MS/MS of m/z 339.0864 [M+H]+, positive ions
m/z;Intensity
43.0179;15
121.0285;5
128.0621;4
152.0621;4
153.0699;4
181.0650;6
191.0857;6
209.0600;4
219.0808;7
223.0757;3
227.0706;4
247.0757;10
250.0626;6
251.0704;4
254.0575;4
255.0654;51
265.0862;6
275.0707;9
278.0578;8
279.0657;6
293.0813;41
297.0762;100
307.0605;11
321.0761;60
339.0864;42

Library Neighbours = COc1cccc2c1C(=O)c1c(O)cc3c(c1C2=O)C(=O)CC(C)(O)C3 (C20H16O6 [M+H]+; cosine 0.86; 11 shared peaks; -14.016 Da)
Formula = C19H14O6
Precursor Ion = C19H15O6+
Neutral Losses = H2O (water) to 321.0761
Np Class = Polyketides; Polycyclic aromatic polyketides
Smiles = CC1(O)CC(=O)c2c(cc(O)c3c2C(=O)c2cccc(O)c2C3=O)C1
Name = Rabelomycin
Instrument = Orbitrap ID-X, MSn scans merged into one pseudo-MS2
Collision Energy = stepped or merged NCE 20/30/40/60
